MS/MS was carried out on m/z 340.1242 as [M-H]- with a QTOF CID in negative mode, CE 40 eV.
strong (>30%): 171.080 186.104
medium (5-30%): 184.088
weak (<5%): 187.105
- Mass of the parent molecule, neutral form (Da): 341.1310
- What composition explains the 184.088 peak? C11H10N3-
- Determine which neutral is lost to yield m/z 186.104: C6H6N2OS
- Which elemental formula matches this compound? C17H19N5OS
- Double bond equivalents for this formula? 11
- Canonical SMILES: Cc1csc(CNC(=O)Nc2cc(-c3ccccc3C)nn2C)n1
- State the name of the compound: 3-[(4-methyl-1,3-thiazol-2-yl)methyl]-1-[1-methyl-3-(2-methylphenyl)-1H-pyrazol-5-yl]urea
